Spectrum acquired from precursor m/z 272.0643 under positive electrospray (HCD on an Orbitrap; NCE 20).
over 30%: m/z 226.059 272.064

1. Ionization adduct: [M+H]+
2. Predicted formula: C11H8F3N3O2
3. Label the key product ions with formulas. 226.059 C10H7F3N3+
4. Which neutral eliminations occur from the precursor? CH2O2 (formic acid (or H2O + CO)) to 226.059
5. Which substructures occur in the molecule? carboxylic acid, benzene ring, pyrimidine, trifluoromethyl
6. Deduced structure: O=C(O)CNc1nc(C(F)(F)F)nc2ccccc12
